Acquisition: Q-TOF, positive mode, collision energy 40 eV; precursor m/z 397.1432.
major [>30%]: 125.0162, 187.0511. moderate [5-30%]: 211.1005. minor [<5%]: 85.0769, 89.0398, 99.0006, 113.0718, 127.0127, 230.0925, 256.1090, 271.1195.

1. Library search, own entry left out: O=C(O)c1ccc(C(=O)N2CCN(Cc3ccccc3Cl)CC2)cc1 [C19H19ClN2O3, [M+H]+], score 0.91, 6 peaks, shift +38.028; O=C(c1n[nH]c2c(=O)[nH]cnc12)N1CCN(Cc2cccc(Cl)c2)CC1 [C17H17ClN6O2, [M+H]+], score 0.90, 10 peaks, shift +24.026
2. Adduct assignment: [M+H]+
3. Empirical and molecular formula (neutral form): C21H21ClN4O2
4. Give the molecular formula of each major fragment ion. 211.1005 C11H16ClN2+, 125.0162 C7H6Cl+
5. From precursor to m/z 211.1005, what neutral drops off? C10H6N2O2
6. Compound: 3-{4-[(4-chlorophenyl)methyl]piperazine-1-carbonyl}-1-phenyl-1H-pyrazol-4-ol
7. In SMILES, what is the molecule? O=C(c1nn(-c2ccccc2)cc1O)N1CCN(Cc2ccc(Cl)cc2)CC1
